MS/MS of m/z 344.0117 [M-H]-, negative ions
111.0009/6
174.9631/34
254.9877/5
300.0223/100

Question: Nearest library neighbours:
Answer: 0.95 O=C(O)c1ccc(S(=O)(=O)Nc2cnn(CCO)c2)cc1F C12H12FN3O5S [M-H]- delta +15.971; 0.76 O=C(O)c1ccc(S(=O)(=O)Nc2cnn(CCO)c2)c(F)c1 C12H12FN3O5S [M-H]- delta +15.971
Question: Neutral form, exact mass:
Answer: 345.0186
Question: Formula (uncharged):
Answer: C12H12ClN3O5S
Question: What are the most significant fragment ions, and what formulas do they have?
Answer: 300.0223 C11H11ClN3O3S-, 174.9631 C6H4ClO2S-, 111.0009 C6H4Cl-
Question: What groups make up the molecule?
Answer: carboxylic acid, alcohol, sulfonamide, benzene ring, pyrazole, aryl chloride
Question: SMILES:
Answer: c1cc(C(=O)O)c(Cl)cc1S(=O)(=O)Nc1cnn(CCO)c1
Question: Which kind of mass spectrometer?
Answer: Bruker timsTOF Pro 2
Question: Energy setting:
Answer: 20/40/60 eV combined
Question: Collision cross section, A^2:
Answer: 163.8
